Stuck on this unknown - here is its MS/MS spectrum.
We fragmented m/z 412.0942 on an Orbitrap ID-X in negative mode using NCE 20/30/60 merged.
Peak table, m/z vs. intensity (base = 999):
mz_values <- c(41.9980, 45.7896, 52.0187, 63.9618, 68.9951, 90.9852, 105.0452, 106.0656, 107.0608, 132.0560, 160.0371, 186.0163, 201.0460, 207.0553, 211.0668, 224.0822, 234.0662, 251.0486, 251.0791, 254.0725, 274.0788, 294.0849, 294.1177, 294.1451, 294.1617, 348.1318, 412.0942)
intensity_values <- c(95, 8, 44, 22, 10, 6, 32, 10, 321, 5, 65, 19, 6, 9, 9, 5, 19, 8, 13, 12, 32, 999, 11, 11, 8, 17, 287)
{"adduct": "[M-H]-", "formula": "C18H18F3N3O3S", "groups": "amide, sulfone, benzene ring, pyrazole, trifluoromethyl", "smiles": "O=C(Nc1ccccc1C(F)(F)F)c1c2c(nn1C1CCS(=O)(=O)C1)CCC2"}
